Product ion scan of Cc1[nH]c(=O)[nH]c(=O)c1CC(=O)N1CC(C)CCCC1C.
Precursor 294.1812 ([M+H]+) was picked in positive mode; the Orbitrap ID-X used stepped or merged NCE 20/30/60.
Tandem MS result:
294.181, 31
167.045, 40
139.050, 81
128.143, 100
96.044, 64
69.070, 13
55.054, 4
55.018, 17
42.034, 6
